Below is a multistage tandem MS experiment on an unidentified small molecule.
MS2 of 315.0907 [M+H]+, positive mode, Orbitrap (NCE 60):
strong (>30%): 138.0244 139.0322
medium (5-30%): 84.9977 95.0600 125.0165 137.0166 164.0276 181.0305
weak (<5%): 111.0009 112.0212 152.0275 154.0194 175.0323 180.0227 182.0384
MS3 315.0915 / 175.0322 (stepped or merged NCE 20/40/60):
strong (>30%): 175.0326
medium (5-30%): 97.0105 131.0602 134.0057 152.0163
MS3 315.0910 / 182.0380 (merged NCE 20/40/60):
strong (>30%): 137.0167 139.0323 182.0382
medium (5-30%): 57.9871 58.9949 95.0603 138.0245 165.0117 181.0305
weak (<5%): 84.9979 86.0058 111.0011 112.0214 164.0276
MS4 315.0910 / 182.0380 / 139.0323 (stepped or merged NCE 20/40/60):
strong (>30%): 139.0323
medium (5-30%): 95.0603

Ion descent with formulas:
C15H15N4O2S+, minus C8H7NO gives C7H8N3OS+, minus CHNO gives C6H7N2S+
FORMULA: C15H14N4O2S
SMILES: COc1cccc(C=NNC(=O)c2c(C)nc3sccn23)c1
